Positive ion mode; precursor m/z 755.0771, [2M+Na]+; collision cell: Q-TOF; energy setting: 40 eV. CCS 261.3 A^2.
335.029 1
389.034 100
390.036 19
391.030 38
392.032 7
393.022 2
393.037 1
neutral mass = 366.0441
formula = C16H15ClN2O4S
